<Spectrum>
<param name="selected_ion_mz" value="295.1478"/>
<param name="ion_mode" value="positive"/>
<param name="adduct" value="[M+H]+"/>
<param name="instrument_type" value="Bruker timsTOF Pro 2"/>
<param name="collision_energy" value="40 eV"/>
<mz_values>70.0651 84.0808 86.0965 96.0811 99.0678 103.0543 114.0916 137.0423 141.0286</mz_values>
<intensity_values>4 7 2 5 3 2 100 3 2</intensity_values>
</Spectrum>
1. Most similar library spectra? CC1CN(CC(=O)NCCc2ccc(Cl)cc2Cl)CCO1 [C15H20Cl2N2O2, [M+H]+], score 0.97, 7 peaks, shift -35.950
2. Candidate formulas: C15H22N2O2S (+1.1 ppm), C12H23FN2O3S (-2.8 ppm), C20H19FO (-5.0 ppm), C15H19FN2O3 (+8.7 ppm); 25 CHNOPSFCl formulas within 10 ppm
3. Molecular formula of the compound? C15H22N2O2S
4. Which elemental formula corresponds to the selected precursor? C15H23N2O2S+
5. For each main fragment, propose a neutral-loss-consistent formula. 137.0423 C8H9S+, 114.0916 C6H12NO+, 96.0811 C6H10N+, 84.0808 C5H10N+, 70.0651 C4H8N+
6. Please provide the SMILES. CC1CN(CC(=O)N2CCCC2c2cccs2)CCO1
